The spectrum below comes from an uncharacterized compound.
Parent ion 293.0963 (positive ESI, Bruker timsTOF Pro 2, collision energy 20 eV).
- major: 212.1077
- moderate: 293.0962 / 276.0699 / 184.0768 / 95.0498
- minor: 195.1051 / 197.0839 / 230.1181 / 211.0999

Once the [M+H]+ adduct is accounted for, M = 293.0963 - 1.0073 = 292.0890 Da.
Elemental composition C14H16N2O3S (+2.9 ppm, RDBE 8), picked from 47 formulas within 10 ppm.
Observed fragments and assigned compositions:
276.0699 C14H14NO3S+, loss of ammonia (H3N)
212.1077 C14H14NO+, loss of H3NO2S
184.0768 C12H10NO+, loss of C2H7NO2S
95.0498 C6H7O+, loss of C8H10N2O2S
The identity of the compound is NS(=O)(=O)c1ccc2c(c1)N(C(=O)C1=CCCC1)CC2, formula C14H16N2O3S.
